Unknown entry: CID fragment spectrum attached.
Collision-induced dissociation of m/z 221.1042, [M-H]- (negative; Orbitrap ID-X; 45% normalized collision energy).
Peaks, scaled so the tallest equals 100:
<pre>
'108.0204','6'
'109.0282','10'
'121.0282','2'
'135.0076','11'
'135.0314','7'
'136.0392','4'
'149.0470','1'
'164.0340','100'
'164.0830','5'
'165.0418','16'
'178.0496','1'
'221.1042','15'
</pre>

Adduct [M-H]- -> M = 221.1042 + 1.0073 = 222.1115 Da
Accurate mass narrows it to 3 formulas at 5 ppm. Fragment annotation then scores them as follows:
C10H14N4O2 -0.9 ppm, 100%
C10H22OS2 +1.2 ppm, 79%
C5H15ClN8 +3.0 ppm, 22%
Peak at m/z 135.0076: consistent with C5HN3O2- from C10H14N4O2, impossible for C10H22OS2.
Looks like C10H14N4O2 is the answer: fragments fit, -0.9 ppm, RDBE 6.
Main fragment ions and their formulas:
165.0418 C6H5N4O2-, loss of butene (C4H8)
164.0340 C6H4N4O2-, loss of C4H9
136.0392 C5H4N4O-, loss of C5H9O
135.0314 C5H3N4O-, loss of C5H10O
135.0076 C5HN3O2-, loss of C5H12N
Bond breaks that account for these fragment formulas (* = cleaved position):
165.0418 *n1c(=O)n(C)c(=O)c2[nH]cnc21
164.0340 *n1c(=O)n(C)c(=O)c2[nH]cnc21
Compound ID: 3-Isobutyl-1-methylxanthine; molecular formula C10H14N4O2; SMILES CC(C)Cn1c(=O)n(C)c(=O)c2[nH]cnc21
Heads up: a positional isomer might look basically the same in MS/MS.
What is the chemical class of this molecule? Imidazopyrimidines / Purines and purine derivatives
